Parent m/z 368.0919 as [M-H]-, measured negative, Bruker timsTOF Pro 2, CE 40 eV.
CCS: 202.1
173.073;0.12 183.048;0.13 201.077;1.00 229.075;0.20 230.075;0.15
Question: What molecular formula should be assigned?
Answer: C18H16ClN5O2
Question: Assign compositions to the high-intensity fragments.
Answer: 201.077 C10H9N4O-
Question: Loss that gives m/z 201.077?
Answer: C8H6ClNO
Question: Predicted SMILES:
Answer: Cc1n[nH]c2ncc(NC(=O)C3CC(=O)N(c4ccccc4Cl)C3)cc12
